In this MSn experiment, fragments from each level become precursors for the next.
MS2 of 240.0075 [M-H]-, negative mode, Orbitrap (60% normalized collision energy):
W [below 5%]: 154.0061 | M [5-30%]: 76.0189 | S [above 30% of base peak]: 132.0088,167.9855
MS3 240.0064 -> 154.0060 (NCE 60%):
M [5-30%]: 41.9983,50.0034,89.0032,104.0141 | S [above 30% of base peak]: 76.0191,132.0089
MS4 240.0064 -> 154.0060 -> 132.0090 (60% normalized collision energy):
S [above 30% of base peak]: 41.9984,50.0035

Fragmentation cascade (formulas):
C10H7ClNO4- -(C3H2O3)-> C7H5ClNO-
Question: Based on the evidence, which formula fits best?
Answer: C10H8ClNO4
Question: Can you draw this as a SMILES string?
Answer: O=C(O)CCn1c(=O)oc2cc(Cl)ccc21
